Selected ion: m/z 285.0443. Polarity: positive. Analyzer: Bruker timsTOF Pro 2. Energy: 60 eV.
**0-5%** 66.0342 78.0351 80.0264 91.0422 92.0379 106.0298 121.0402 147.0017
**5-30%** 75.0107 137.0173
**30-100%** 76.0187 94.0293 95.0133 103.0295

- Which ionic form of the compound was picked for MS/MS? [M+H]+
- neutral_monoisotopic_mass: 284.0368
- Determine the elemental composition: C13H8N4O2S
- Formula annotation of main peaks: 137.0173 C6H5N2S+; 103.0295 C6H3N2+; 76.0187 C5H2N+
- What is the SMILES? N#Cc1ccc(SCc2noc(-c3ccco3)n2)nc1
